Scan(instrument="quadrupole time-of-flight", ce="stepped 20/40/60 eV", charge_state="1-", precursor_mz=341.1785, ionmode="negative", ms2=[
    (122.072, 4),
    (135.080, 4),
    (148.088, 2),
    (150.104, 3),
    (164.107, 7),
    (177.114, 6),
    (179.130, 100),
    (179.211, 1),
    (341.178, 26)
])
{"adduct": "[M-H]-", "candidate_formulas": "C19H23FN4O (+0.5 ppm), C18H28ClFN2O (-4.8 ppm), C14H32ClN2O3P (+5.5 ppm), C13H30N2O6S (+9.7 ppm); 42 CHNOPSFCl formulas within 10 ppm", "formula": "C19H23FN4O", "rdbe": "10", "groups": "amide, benzene ring, piperidine, aryl fluoride", "smiles": "CCc1nc(C2CCN(C(=O)C3CCc4cc(F)ccc43)CC2)n[nH]1", "name": "4-(5-ethyl-1H-1,2,4-triazol-3-yl)-1-(5-fluoro-2,3-dihydro-1H-indene-1-carbonyl)piperidine"}
